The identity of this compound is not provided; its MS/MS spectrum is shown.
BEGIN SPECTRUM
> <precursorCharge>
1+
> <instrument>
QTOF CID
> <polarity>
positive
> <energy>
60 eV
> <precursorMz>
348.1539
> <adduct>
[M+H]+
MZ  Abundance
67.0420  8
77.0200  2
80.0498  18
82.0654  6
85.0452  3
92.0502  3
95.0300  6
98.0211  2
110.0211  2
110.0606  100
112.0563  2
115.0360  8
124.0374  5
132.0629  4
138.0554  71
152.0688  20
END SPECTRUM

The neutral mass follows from [M+H]+ as 348.1539 - 1.0073 = 347.1466 Da.
Formula: C15H20F3N3O3, +2.7 ppm, RDBE 6 (one of 62 candidates at 10 ppm).
How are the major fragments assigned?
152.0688 C6H9F3N+, loss of C9H12N2O3
138.0554 C7H8NO2+, loss of C8H13F3N2O
132.0629 C6H8F2N+, loss of C9H13FN2O3
124.0374 C4H5F3N+, loss of C11H16N2O3
110.0606 C6H8NO+, loss of C9H13F3N2O2
82.0654 C5H8N+, loss of C10H13F3N2O3
80.0498 C5H6N+, loss of C10H15F3N2O3
67.0420 C4H5N+, loss of C11H16F3N2O3
Substructure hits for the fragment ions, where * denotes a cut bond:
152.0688 *C1CCC(C(F)(F)F)N(*)C1
138.0554 *C(=O)c1coc(CCC)n1
110.0606 *c1coc(CCC)n1
Spectrum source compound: CCCc1nc(C(=O)N2CC(NC(C)=O)CCC2C(F)(F)F)co1, C15H20F3N3O3.
